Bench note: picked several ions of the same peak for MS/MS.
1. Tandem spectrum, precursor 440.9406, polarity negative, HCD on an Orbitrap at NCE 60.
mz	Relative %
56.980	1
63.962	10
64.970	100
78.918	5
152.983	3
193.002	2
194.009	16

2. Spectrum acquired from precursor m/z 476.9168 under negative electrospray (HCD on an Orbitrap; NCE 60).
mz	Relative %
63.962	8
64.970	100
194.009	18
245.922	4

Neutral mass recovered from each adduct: 441.9479 from 440.9406 as [M-H]-, 441.9474 from 476.9168 as [M+Cl]-.
Q: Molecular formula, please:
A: C16H15BrN2O2S3
Q: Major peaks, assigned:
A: from the [M-H]- precursor, 194.009 C9H8NS2-, 78.918 Br-, 64.970 HO2S-, 63.962 O2S-
Q: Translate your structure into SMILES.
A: Cc1nc(-c2cc(S(=O)(=O)NCc3ccc(Br)cc3)c(C)s2)cs1
